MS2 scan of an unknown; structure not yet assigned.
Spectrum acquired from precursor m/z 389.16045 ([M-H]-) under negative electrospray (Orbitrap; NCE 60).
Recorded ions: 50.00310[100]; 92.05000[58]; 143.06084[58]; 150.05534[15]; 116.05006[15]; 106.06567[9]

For [M-H]- the neutral molecule weighs 389.16045 + 1.0073 = 390.1677.
Against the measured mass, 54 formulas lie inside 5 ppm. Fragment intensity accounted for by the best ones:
C15H19FN10O2 +0.2 ppm, 100%
C17H22F4N4O2 -0.4 ppm, 100%
C16H23N8O2P -1.1 ppm, 100%
C22H22N4O3 -3.8 ppm, 100%
Tied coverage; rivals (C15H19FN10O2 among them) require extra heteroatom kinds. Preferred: C22H22N4O3, -3.8 ppm, RDBE 14.
Taking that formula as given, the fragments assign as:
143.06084 C9H7N2-, loss of C13H14N2O3
116.05006 C8H6N-, loss of C14H15N3O3
106.06567 C7H8N-, loss of C15H13N3O3
50.00310 C3N-, loss of C19H21N3O3
The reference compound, Cc1c(NC(=O)c2cnn(-c3ccccc3)c2)cccc1C(=O)N1CCOCC1, has the formula C22H22N4O3.
